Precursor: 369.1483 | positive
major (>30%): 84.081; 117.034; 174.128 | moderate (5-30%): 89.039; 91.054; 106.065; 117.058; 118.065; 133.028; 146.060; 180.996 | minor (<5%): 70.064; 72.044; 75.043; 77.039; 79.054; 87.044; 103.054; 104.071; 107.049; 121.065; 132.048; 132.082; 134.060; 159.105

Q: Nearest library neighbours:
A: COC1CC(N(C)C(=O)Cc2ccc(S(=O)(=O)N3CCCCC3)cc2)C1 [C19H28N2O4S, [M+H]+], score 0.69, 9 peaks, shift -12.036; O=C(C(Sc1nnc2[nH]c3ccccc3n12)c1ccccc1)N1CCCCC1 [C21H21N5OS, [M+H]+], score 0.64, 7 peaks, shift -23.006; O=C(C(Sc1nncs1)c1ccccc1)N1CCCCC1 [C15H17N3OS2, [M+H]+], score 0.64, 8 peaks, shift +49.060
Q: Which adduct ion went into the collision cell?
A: [M+H]+
Q: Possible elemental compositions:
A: C10H24N8O3S2 (-0.7 ppm), C17H24N2O5S (+1.2 ppm), C14H23ClF2N4O3 (-4.5 ppm), C13H18ClFN10 (+5.9 ppm); 98 CHNOPSFCl formulas within 10 ppm
Q: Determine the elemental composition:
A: C17H24N2O5S
Q: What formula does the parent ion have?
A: C17H25N2O5S+
Q: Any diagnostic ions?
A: 91.054 = benzyl/tropylium; 84.081 = tetrahydropyridinium (piperidine type); 77.039 = phenyl
Q: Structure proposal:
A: COC(=O)CCNC(=O)Cc1ccc(S(=O)(=O)N2CCCCC2)cc1
Q: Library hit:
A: methyl 3-{2-[4-(piperidine-1-sulfonyl)phenyl]acetamido}propanoate
Q: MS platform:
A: Bruker timsTOF Pro 2
Q: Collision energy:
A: 60 eV
Q: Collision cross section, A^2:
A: 196.6
